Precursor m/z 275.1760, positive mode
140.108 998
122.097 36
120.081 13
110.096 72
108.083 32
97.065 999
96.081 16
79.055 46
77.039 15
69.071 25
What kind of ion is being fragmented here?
[M+H]+
Exact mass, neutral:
274.1681
Formula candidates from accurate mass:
C9H22N8S (-0.3 ppm), C13H23FN2O3 (-2.0 ppm), C16H22N2O2 (+2.2 ppm), C15H27ClO2 (-4.5 ppm), C9H19FN8O (+7.8 ppm); 8 CHNOPSFCl formulas within 10 ppm
What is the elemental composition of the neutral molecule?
C16H22N2O2
Parent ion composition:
C16H23N2O2+
Can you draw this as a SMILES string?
O1CCC2(CCN(CC(=O)Nc3cccc(C)c3)C2)C1
MS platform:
Bruker timsTOF Pro 2
Which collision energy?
40 eV
CCS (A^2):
171.8
